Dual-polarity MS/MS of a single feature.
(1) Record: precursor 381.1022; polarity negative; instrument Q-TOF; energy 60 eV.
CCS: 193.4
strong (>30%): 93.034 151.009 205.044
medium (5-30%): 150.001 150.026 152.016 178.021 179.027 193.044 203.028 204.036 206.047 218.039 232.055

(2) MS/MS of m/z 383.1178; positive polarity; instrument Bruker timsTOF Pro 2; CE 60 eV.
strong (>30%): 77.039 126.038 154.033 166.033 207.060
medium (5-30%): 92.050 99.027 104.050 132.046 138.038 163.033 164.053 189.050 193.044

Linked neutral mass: 382.1095 from 381.1022 as [M-H]-; 382.1105 from 383.1178 as [M+H]+
formula: C19H18N4O3S
fragments: from the [M+H]+ precursor, 207.060 C10H11N2OS+; 193.044 C9H9N2OS+; 189.050 C10H9N2S+; 163.033 C8H7N2S+; 77.039 C6H5+
smiles: c1(CCc2nc(=O)c3c(C)c(C)sc3[nH]2)nc(COc2ccccc2)no1
name: 5,6-dimethyl-2-{2-[3-(phenoxymethyl)-1,2,4-oxadiazol-5-yl]ethyl}-1H,4H-thieno[2,3-d]pyrimidin-4-one
